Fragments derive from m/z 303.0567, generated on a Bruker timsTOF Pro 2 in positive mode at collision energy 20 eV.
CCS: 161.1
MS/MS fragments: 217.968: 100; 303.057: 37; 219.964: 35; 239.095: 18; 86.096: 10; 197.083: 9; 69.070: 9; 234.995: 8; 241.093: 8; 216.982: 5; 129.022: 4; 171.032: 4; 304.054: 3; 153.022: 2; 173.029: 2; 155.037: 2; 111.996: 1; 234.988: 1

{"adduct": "[M+H]+", "neutral_mass": "302.0492", "precursor_ion": "C12H16ClN2O3S+", "formula": "C12H15ClN2O3S", "smiles": "n1cccc(Cl)c1S(=O)(=O)CC(=O)NC(C)C1CC1"}
